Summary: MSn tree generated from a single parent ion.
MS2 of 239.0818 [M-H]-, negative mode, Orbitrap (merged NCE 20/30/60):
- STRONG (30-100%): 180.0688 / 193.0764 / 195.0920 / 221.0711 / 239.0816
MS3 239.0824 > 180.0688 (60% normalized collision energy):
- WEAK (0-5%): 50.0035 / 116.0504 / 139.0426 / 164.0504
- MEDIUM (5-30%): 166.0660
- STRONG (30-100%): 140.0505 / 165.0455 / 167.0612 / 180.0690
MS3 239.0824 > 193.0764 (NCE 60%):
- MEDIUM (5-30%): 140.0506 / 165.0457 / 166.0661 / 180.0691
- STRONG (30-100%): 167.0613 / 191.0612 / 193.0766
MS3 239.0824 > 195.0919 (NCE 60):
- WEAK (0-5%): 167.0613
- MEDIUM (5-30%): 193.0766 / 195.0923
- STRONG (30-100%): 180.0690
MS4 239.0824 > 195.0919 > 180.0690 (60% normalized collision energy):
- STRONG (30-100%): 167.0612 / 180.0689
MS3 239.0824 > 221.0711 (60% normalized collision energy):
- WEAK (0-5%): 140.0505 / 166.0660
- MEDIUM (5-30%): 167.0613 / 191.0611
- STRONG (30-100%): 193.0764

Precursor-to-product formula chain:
C14H11N2O2- -(C2H3O2)-> C12H8N2-
C14H11N2O2- -(CH2O2)-> C13H9N2-
C14H11N2O2- -(CO2)-> C13H11N2- -(CH3)-> C12H8N2-
C14H11N2O2- -(H2O)-> C14H9N2O-
- Formula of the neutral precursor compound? C14H12N2O2
- Molecular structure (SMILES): O=C(O)CCc1nccc2c1[nH]c1ccccc12
- Compound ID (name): 3-(9H-pyrido(3,4-b)indol-1-yl)propanoic acid
- Typical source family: Simaroubaceae
